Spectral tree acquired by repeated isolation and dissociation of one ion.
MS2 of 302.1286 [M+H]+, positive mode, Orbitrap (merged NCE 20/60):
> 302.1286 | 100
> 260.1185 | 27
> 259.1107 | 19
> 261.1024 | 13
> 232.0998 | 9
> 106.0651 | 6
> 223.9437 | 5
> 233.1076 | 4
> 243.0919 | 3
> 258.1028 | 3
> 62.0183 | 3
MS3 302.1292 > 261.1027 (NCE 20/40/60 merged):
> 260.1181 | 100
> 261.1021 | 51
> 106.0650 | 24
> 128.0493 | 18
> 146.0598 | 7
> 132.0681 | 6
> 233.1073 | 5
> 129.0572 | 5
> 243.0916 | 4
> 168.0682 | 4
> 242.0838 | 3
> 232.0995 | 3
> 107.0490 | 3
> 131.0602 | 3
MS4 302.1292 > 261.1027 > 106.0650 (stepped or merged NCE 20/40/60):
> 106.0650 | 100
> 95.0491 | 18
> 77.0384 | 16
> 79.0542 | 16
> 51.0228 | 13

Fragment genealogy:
C19H16N3O+ -(C2H3N)-> C17H13N2O+ -(C10H5NO)-> C7H8N+
formula	C19H15N3O
smiles	CC(=O)Nc1ccc(-c2cn3ccc4ccccc4c3n2)cc1
